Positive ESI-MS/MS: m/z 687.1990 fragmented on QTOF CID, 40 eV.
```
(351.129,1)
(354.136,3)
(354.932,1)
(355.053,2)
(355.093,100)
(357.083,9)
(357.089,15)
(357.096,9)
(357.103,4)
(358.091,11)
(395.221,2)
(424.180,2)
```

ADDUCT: [2M+Na]+
FORMULA: C16H17ClN4O2
